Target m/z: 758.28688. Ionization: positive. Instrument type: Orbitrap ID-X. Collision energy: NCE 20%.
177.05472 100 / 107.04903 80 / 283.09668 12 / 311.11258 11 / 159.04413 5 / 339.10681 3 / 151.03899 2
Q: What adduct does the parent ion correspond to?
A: [M+NH4]+
Q: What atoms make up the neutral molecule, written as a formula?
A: C34H44O18
Q: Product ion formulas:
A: 311.11258 C15H19O7+; 177.05472 C10H9O3+; 159.04413 C10H7O2+; 107.04903 C7H7O+
Q: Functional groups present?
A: ester; phenol; alcohol; methoxy; glycoside; benzene ring
Q: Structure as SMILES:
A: c1(C=CC(=O)OC(C)(C)C(OC2OC(CO)C(O)C(O)C2O)C(=O)OCc2ccc(OC3OC(CO)C(O)C(O)C3O)cc2)ccc(O)c(OC)c1
